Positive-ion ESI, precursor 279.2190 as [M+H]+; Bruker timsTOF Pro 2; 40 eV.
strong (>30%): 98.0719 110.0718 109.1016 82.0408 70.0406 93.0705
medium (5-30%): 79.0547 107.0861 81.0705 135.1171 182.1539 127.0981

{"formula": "C15H26N4O", "fragments": "110.0718 C5H8N3+, 109.1016 C8H13+, 107.0861 C8H11+, 98.0719 C4H8N3+, 93.0705 C7H9+, 82.0408 C3H4N3+, 79.0547 C6H7+, 70.0406 C2H4N3+", "smiles": "c1nnn(CC)c1CNC1CCC2(CCOCC2)CC1"}
